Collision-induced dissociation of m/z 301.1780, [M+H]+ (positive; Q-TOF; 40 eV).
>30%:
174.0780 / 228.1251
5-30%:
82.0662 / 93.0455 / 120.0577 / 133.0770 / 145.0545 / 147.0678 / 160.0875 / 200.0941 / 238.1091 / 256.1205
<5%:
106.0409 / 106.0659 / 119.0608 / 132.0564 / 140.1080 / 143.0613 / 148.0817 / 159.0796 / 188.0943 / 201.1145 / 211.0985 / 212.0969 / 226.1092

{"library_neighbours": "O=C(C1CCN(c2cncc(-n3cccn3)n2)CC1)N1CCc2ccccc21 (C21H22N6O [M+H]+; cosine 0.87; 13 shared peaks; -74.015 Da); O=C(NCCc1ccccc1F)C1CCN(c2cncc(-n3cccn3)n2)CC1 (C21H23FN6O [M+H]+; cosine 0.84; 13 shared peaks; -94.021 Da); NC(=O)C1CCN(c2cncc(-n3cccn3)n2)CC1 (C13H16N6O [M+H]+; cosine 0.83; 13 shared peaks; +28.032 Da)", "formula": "C15H20N6O", "fragments": "256.1205 C13H14N5O+; 228.1251 C12H14N5+; 200.0941 C10H10N5+; 174.0780 C8H8N5+; 160.0875 C9H10N3+", "rdbe": "9", "smiles": "CN(C)C(=O)C1CCN(c2cncc(-n3cccn3)n2)CC1"}
